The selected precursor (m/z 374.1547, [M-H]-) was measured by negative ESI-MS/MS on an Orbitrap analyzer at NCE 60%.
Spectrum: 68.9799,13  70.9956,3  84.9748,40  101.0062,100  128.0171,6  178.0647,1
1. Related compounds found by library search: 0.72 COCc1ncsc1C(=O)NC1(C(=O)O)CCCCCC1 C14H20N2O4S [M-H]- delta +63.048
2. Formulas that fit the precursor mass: C17H19F2N7O (+0.2 ppm), C19H25N3O3S (+0.8 ppm), C14H20F3N7O2 (-2.9 ppm), C17H30NO4PS (-3.6 ppm); 43 CHNOPSFCl formulas within 5 ppm
3. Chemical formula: C19H25N3O3S
